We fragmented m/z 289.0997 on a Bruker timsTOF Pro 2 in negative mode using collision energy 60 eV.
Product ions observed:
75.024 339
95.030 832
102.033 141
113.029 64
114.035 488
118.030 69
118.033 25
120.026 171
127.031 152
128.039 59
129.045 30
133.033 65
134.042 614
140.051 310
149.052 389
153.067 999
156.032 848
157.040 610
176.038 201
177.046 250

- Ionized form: [M-H]-
- Assigned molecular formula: C15H15FN2O3
- Predicted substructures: amide; benzene ring; aryl fluoride
- Please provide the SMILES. O=C(Nc1nc(-c2ccccc2F)co1)C1CCOCC1
